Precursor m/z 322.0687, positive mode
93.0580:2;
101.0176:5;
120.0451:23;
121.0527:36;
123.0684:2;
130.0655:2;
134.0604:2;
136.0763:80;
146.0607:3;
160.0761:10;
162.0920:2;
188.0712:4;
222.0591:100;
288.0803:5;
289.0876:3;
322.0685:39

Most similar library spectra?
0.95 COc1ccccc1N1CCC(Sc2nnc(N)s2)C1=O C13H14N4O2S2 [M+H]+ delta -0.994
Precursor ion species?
[M+H]+
Molecule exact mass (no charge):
321.0606
What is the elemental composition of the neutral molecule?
C14H15N3O2S2
In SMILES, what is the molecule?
COc1ccccc1N1CCC(Sc2nnc(C)s2)C1=O
Instrument:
Bruker timsTOF Pro 2
Collision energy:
20/40/60 eV combined
CCS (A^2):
170.3
